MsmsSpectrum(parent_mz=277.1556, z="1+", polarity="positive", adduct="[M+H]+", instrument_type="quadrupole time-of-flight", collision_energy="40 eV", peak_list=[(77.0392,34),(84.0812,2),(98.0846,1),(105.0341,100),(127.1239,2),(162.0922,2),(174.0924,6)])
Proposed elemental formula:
C15H20N2O3
Q: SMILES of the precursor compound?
CC(C(=O)O)N1CCCN(C(=O)c2ccccc2)CC1
Compound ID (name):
2-(4-benzoyl-1,4-diazepan-1-yl)propanoic acid
